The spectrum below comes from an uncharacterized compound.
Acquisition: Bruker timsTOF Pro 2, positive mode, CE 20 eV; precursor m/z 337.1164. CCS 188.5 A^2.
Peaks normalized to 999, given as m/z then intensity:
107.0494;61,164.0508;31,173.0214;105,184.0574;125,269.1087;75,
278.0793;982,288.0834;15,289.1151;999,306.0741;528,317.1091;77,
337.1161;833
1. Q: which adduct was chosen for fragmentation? [M+H]+
2. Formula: C17H15F3N2O2
3. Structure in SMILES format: CNC(=O)Cc1ccc(NC(=O)c2ccc(C(F)(F)F)cc2)cc1
